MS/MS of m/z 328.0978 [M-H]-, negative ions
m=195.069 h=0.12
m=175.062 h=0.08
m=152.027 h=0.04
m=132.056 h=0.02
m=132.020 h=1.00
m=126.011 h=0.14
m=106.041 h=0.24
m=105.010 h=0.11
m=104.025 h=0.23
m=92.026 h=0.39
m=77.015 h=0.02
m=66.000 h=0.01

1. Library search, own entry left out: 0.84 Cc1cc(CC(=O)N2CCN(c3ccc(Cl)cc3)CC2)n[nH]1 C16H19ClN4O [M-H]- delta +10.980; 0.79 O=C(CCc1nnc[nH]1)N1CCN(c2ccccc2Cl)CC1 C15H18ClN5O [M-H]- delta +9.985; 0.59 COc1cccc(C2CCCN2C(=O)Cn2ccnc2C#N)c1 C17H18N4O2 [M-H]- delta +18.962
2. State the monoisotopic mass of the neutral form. 329.1043
3. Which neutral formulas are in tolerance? C16H16ClN5O (+2.2 ppm), C18H16FNO4 (-3.8 ppm), C10H17F2N3O7 (+4.9 ppm), C15H20ClNO5 (+6.3 ppm); 61 CHNOPSFCl formulas within 10 ppm
4. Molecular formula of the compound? C16H16ClN5O
5. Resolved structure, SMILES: N#Cc1nccn1CC(=O)N1CCN(c2cccc(Cl)c2)CC1
6. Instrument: Bruker timsTOF Pro 2
7. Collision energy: 40 eV
8. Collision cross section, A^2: 182.2
